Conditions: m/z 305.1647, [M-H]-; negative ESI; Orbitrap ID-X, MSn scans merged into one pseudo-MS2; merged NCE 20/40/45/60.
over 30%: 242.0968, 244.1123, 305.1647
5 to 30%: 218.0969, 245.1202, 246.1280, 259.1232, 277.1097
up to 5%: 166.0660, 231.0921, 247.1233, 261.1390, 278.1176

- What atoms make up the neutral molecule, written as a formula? C20H22N2O
- The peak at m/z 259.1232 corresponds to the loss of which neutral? C2H6O
- What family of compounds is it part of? Organoheterocyclic compounds > Indoles and derivatives > Carbazoles
- Output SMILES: OCCNC1CCCc2c1[nH]c1ccc(-c3ccccc3)cc21
- Identified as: CASIN
